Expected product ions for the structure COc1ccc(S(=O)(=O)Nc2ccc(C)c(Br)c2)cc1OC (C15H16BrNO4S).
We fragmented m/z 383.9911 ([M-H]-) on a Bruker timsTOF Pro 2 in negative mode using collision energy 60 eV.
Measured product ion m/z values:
-----
    78.9193, 1.000 = Br-
    95.0149, 0.316
    289.9834, 0.220
    261.9863, 0.148
    182.0587, 0.035
    183.9764, 0.029 = C7H7BrN-
    367.9573, 0.025 = C14H11BrNO4S-
    210.0599, 0.021
-----
CCS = 179.8
